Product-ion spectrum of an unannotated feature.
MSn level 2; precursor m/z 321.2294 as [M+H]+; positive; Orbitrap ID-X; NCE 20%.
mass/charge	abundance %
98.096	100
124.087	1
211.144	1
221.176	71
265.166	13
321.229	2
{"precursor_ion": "C17H29N4O2+", "fragments": "265.166 C13H21N4O2+, 221.176 C12H21N4+, 98.096 C6H12N+", "neutral_losses": "C4H8 (butene) to 265.166, C5H8O2 (C5H8O2 (Boc group as isobutene + CO2)) to 221.176", "formula": "C17H28N4O2", "groups": "aniline nitrogen, carbamate, piperidine, pyrimidine", "smiles": "c1nc(N(C)CC2CCN(C(=O)OC(C)(C)C)CC2)ncc1C"}
